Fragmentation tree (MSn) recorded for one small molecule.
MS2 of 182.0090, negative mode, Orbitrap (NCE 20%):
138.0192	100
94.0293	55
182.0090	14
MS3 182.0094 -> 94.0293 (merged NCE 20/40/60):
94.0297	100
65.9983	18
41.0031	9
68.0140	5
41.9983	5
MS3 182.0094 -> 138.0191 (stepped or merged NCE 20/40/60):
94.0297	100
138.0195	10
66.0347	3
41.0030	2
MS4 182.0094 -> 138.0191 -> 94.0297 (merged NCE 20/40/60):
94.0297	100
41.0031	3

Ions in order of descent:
C7H4NO5- -(C2O4)-> C5H4NO-
C7H4NO5- -(CO2)-> C6H4NO3- -(CO2)-> C5H4NO-
1. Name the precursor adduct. [M-H]-
2. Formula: C7H5NO5
3. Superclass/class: Organoheterocyclic compounds > Pyridines and derivatives > Pyridinecarboxylic acids and derivatives
4. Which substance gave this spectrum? Chelidamic acid
5. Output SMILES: O=C(O)c1cc(=O)cc(C(=O)O)[nH]1
